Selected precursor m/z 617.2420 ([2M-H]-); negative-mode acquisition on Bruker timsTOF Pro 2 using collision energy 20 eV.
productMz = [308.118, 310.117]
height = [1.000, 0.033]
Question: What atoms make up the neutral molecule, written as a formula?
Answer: C15H20ClN3O2
